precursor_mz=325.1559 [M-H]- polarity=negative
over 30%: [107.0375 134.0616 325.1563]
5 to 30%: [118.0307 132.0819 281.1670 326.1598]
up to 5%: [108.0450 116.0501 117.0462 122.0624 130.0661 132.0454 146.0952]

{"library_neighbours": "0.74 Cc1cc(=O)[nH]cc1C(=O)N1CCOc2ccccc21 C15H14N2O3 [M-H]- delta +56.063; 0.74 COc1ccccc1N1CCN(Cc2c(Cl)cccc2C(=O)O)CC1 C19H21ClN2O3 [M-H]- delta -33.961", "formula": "C19H22N2O3", "precursor_ion": "C19H21N2O3-", "smiles": "COc1ccccc1N1CCN(Cc2ccccc2C(=O)O)CC1", "instrument": "Bruker timsTOF Pro 2", "collision_energy": "stepped 20/40/60 eV", "ccs": "186.3"}
